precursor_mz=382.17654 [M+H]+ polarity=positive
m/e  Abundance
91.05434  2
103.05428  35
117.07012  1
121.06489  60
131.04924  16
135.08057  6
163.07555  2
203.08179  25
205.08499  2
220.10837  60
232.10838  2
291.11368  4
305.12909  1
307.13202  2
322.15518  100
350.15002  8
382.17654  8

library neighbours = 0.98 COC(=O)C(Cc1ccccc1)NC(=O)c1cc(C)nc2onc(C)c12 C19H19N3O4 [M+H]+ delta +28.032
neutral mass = 381.1689
formula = C21H23N3O4
fragments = 322.15518 C19H20N3O2+, 220.10837 C11H14N3O2+, 203.08179 C11H11N2O2+, 121.06489 C8H9O+, 103.05428 C8H7+
diagnostic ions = 91.05434 = benzyl/tropylium
name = EiM08-20111
smiles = COC(=O)C(Cc1ccccc1)NC(=O)c1cc(C(C)C)nc2onc(C)c12
instrument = Orbitrap ID-X
collision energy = NCE 30
